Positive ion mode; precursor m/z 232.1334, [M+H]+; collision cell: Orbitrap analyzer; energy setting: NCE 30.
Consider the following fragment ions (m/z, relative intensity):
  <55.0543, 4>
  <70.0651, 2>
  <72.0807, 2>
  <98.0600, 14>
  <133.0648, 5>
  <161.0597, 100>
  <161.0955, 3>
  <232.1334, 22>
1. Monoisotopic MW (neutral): 231.1259
2. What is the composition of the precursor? C14H18NO2+
3. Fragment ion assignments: 161.0597 C10H9O2+, 133.0648 C9H9O+, 98.0600 C5H8NO+, 55.0543 C4H7+
4. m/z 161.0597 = C10H9O2+
5. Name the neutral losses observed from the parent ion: C4H9N (pyrrolidine) to 161.0597
6. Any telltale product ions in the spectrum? 70.0651 = pyrrolinium (proline/pyrrolidine immonium)
7. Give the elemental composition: C14H17NO2
8. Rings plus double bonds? 7
9. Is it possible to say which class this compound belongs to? Cinnamic acids and derivatives
10. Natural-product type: Alkaloids; Lysine alkaloids
11. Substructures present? amide; methoxy; benzene ring; pyrrolidine
12. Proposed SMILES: COc1ccc(C=CC(=O)N2CCCC2)cc1
13. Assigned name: Piperlotine A
